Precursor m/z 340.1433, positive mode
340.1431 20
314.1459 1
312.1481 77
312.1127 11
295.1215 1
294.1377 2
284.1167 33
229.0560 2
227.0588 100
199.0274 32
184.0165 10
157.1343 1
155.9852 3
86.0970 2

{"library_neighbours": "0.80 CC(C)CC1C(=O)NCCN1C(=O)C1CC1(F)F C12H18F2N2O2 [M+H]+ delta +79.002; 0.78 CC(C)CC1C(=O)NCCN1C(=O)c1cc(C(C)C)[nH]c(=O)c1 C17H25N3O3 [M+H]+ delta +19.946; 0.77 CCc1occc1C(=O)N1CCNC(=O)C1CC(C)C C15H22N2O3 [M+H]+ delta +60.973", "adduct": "[M+H]+", "neutral_mass": "339.1350", "formula": "C16H22ClN3O3", "precursor_ion": "C16H23ClN3O3+", "fragments": "312.1481 C15H23ClN3O2+; 312.1127 C14H19ClN3O3+; 284.1167 C13H19ClN3O2+; 227.0588 C10H12ClN2O2+; 199.0274 C8H8ClN2O2+", "smiles": "O(CC)c1ncc(C(=O)N2CCNC(=O)C2CC(C)C)cc1Cl", "name": "4-(5-chloro-6-ethoxypyridine-3-carbonyl)-3-(2-methylpropyl)piperazin-2-one", "instrument": "Bruker timsTOF Pro 2", "collision_energy": "20 eV", "ccs": "183.2"}
